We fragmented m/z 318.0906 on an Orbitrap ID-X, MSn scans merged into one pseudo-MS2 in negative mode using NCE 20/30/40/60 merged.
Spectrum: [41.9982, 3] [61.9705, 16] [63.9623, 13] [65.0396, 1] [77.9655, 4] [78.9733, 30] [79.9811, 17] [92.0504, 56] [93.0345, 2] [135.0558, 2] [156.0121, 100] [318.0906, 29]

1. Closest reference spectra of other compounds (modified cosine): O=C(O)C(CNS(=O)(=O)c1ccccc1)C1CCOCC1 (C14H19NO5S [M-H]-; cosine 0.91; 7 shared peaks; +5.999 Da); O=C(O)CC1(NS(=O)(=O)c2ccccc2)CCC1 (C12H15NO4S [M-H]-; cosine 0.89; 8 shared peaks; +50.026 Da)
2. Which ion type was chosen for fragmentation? [M-H]-
3. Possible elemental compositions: C10H18ClN7OS (-1.0 ppm), C18H13F4N (-1.7 ppm), C13H19FNO5P (-1.9 ppm), C7H16ClF2N7O3 (+2.4 ppm), C15H17N3O3S (-3.7 ppm); 29 CHNOPSFCl formulas within 5 ppm
4. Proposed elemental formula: C15H17N3O3S
5. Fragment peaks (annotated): 156.0121 C6H6NO2S-, 92.0504 C6H6N-, 79.9811 H2NO2S-, 78.9733 HNO2S-, 61.9705 NOS-
6. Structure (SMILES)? Cc1ccc(C(=O)NCCNS(=O)(=O)c2ccccc2)cn1
